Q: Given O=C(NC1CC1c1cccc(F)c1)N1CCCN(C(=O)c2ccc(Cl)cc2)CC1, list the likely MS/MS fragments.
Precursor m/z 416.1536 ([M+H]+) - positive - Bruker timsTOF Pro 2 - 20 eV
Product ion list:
#1 m_z=416.154; int=0.21; ann=C22H24ClFN3O2+
#2 m_z=294.101; int=0.02; ann=C14H17ClN3O2+
#3 m_z=283.090; int=0.06
#4 m_z=282.101; int=0.09; ann=C13H17ClN3O2+
#5 m_z=265.075; int=1.00; ann=C13H14ClN2O2+
#6 m_z=260.157; int=0.03
#7 m_z=239.095; int=0.62
#8 m_z=196.053; int=0.03
#9 m_z=138.995; int=0.58
#10 m_z=135.061; int=0.06; ann=C9H8F+
#11 m_z=127.087; int=0.02; ann=C6H11N2O+
Ion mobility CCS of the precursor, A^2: 198.3
